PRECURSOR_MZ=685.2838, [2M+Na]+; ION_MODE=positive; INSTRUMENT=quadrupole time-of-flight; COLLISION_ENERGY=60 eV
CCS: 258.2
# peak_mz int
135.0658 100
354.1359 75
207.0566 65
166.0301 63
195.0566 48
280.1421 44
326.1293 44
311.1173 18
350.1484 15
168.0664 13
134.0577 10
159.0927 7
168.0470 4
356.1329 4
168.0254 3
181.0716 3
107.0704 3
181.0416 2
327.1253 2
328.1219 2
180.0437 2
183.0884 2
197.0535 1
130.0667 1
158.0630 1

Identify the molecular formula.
C16H21N5OS
Annotation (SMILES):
Cc1cccc(C)c1-n1nnnc1CSC1CCCCNC1=O
